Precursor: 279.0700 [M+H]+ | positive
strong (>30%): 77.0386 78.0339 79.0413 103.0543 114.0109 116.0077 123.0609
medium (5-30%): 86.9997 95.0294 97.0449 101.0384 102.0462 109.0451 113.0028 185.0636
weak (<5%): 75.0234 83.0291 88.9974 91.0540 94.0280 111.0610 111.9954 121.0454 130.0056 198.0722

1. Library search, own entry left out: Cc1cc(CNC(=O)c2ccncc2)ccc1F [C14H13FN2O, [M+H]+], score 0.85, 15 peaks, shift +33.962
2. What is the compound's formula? C14H12ClFN2O
3. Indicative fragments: 109.0451 = fluorobenzyl; 77.0386 = phenyl
4. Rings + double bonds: 9
5. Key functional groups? amide, benzene ring, pyridine, aryl fluoride, aryl chloride
6. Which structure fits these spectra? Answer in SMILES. Cc1cc(CNC(=O)c2ccncc2Cl)ccc1F
7. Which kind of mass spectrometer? Bruker timsTOF Pro 2
8. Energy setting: 60 eV
9. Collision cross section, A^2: 169.9
